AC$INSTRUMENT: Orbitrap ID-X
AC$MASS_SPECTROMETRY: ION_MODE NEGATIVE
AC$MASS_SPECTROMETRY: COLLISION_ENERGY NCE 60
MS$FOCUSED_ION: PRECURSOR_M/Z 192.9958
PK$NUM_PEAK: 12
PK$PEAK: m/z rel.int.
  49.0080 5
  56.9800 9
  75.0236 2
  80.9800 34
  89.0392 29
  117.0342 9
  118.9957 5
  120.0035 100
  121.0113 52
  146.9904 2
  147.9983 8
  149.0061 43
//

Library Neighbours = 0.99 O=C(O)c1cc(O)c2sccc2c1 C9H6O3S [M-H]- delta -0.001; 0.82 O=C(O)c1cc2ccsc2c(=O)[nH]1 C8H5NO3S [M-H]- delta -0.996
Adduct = [M-H]-
Formula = C9H6O3S
Smiles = O=C(O)c1cc(O)c2ccsc2c1
